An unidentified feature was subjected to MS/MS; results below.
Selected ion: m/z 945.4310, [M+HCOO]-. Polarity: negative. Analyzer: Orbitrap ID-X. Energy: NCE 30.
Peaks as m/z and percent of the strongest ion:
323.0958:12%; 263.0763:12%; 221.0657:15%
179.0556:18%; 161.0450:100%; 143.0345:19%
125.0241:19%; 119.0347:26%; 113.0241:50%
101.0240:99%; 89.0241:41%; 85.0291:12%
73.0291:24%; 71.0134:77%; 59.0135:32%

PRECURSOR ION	C45H69O21-
FRAGMENTS	161.0450 C6H9O5-, 101.0240 C4H5O3-, 71.0134 C3H3O2-
FORMULA	C44H68O19
RDBE	11
NP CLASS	Terpenoids; Steroids
SMILES	COC1CC(OC2CCC3(C)C(CCC4C3CCC3(C)C(C5=CC(=O)OC5)C(OC(C)=O)CC43O)C2)OC(C)C1OC1OC(COC2OC(CO)C(O)C(O)C2O)C(O)C(O)C1O
REPORTED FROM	Nerium oleander
